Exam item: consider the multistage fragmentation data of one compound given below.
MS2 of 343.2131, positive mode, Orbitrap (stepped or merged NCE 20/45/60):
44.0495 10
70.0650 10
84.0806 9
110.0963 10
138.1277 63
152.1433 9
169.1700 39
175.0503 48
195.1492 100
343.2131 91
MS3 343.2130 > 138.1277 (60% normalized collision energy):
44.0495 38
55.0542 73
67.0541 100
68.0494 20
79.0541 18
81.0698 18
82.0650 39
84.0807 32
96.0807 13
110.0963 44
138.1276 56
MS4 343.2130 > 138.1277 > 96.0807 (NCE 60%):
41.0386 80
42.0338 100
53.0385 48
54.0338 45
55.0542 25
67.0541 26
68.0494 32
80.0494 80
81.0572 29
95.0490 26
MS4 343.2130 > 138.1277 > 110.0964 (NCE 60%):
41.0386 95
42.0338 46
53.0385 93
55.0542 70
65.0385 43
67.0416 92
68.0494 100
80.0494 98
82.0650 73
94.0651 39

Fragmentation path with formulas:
C19H27N4O2+ -(C10H11N3O2)-> C9H16N+ -(C3H6)-> C6H10N+
C19H27N4O2+ -(C10H11N3O2)-> C9H16N+ -(C2H4)-> C7H12N+
Precursor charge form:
[M+H]+
Empirical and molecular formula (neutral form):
C19H26N4O2
Structure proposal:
Cc1nc2c(NC(=O)N3CCCC4(CCN(C)CC4)C3)cccc2o1
